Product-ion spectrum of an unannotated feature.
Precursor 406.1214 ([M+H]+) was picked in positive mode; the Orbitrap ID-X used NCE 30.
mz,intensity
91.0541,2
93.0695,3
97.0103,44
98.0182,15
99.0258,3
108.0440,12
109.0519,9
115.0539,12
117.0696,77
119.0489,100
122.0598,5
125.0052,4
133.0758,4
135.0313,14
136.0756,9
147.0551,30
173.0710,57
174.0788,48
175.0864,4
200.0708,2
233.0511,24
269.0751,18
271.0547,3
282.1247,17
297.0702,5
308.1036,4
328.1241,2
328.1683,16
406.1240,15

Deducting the [M+H]+ adduct from the precursor gives 406.1214 - 1.0073 = 405.1141 Da.
The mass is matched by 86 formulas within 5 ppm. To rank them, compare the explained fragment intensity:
C12H17F2N9O3S -0.5 ppm, 97%
C17H20ClN7OS +0.7 ppm, 97%
C16H20N7O2PS +1.1 ppm, 97%
C22H19N3O3S -1.5 ppm, 97%
C13H21FN7O3PS -1.7 ppm, 97%
Equal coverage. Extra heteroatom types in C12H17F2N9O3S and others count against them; C22H19N3O3S stands (-1.5 ppm, RDBE 15).
Top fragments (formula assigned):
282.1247 C16H16N3O2+, loss of C6H4OS
233.0511 C12H11NO2S+, loss of C10H9N2O
174.0788 C10H10N2O+, loss of C12H10NO2S
173.0710 C10H9N2O+, loss of C12H11NO2S
147.0551 C8H7N2O+, loss of C14H13NO2S
135.0313 C7H5NO2+, loss of C15H15N2OS
119.0489 C8H7O+, loss of C14H13N3O2S
98.0182 C5H6S+, loss of C17H14N3O3
97.0103 C5H5S+, loss of C17H15N3O3
Fragments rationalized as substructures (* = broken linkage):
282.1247 *Nc1ccc(OCc2nnc(-c3ccccc3C)o2)cc1
233.0511 *Oc1ccc(NC(=O)Cc2cccs2)cc1
174.0788 *Cc1nnc(-c2ccccc2C)o1
173.0710 *Cc1nnc(-c2ccccc2C)o1
The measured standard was N-(4-{[5-(2-METHYLPHENYL)-1,3,4-OXADIAZOL-2-YL]METHOXY}PHENYL)-2-(THIOPHEN-2-YL)ACETAMIDE (C22H19N3O3S), SMILES Cc1ccccc1-c1nnc(COc2ccc(NC(=O)Cc3cccs3)cc2)o1.
